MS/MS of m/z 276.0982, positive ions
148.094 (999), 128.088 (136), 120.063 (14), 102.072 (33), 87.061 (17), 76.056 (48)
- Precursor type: [M+H]+
- Candidate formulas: C11H15F2N3OS (+1.9 ppm), C10H14FN3O5 (-3.0 ppm), C10H20ClF2NOS (-4.7 ppm), C12H18ClNO4 (-5.5 ppm); 28 CHNOPSFCl formulas within 10 ppm
- Which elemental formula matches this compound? C11H15F2N3OS
- Structure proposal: CC1CN(CC(=O)Nc2nccs2)CCC1(F)F
- Which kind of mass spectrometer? Bruker timsTOF Pro 2
- CE: 40 eV
- Collision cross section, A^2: 157.6
